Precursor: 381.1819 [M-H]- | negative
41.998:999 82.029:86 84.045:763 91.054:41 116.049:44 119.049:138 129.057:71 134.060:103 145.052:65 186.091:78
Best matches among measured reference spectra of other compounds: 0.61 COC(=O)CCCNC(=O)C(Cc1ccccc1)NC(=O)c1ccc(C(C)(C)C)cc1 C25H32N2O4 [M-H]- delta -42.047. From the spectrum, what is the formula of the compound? C22H26N2O4. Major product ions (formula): 41.998 CNO-. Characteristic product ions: 41.998 = cyanate. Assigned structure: COC(=O)CCCNC(=O)C(Cc1ccccc1)NC(=O)c1ccc(C)cc1. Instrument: Orbitrap ID-X. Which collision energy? NCE 60.
